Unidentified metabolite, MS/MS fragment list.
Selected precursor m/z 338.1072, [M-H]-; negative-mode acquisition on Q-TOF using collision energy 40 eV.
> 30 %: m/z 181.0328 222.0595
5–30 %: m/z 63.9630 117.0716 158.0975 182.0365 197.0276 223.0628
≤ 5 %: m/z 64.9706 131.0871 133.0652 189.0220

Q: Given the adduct [M-H]-, what is the neutral mass? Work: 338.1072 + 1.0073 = 339.1145 Da.
Note: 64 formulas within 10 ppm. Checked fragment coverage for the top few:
C16H21NO5S +1.3 ppm, 100%
C17H17N5OS -2.7 ppm, 96%
C10H22N5O4PS +4.3 ppm, 97%
C9H18FN7O4S +5.8 ppm, 100%
Tied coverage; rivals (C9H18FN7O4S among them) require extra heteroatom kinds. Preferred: C16H21NO5S, +1.3 ppm, RDBE 7.
Here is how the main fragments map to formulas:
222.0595 C11H12NO2S-, loss of C5H8O3
181.0328 C9H9O2S-, loss of C7H11NO3
117.0716 C9H9-, loss of C7H11NO5S
63.9630 O2S-, loss of C16H20NO3
Possible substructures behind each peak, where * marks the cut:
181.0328 *S(=O)(=O)c1ccc(C2CC2)cc1
117.0716 *c1ccc(C2CC2)cc1
Answer: C16H21NO5S, CC1(C)CN(S(=O)(=O)c2ccc(C3CC3)cc2)C(C(=O)O)CO1
